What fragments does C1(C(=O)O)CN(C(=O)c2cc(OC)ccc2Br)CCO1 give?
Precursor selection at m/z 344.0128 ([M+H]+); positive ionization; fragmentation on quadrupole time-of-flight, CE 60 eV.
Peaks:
STRONG (30-100%)	78.0470 [C6H6+],154.9504 [C6H4Br+],169.9370 [C6H3BrO+]
MEDIUM (5-30%)	141.9424 [C5H3Br+],156.9657 [C6H6Br+],184.9599 [C7H6BrO+],212.9582
WEAK (0-5%)	75.0233 [C6H3+],77.0385 [C6H5+],94.0420,124.0519
